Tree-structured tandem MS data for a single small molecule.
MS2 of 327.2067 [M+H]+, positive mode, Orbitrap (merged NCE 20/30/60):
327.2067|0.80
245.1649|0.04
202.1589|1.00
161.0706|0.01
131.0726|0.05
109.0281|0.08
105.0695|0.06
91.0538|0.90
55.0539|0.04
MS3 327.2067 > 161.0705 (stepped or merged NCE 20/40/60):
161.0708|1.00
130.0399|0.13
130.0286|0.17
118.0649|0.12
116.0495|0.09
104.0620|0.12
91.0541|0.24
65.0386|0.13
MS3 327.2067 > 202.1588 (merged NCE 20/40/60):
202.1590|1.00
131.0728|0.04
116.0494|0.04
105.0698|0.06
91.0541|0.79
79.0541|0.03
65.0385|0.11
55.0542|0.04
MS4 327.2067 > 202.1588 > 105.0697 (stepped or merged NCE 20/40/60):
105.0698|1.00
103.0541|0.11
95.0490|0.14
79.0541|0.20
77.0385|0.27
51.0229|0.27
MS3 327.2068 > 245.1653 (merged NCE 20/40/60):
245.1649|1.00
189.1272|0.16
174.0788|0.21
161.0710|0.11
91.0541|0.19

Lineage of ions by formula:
C20H27N2O2+ -(C11H18O)-> C9H9N2O+
C20H27N2O2+ -(C6H7NO2)-> C14H20N+ -(C6H11N)-> C8H9+
C20H27N2O2+ -(C5H6O)-> C15H21N2O+
1. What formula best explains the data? C20H26N2O2
2. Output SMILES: CCCCCCc1ccc(C(C)=NNC(=O)c2ccoc2C)cc1
